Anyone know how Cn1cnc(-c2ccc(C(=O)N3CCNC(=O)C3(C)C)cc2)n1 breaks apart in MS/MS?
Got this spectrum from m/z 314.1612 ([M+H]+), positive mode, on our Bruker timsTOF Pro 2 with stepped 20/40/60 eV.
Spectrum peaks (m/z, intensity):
90.034	4	C6H4N+
104.050	2	C7H6N+
115.042	4	C8H5N+
117.045	7
131.061	7	C8H7N2+
143.048	3	C10H7O+
158.072	53	C9H8N3+
186.067	90	C10H8N3O+
229.109	100	C12H13N4O+
243.125	3	C13H15N4O+
286.167	40	C15H20N5O+
314.162	10	C16H20N5O2+
CCS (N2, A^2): 177.3
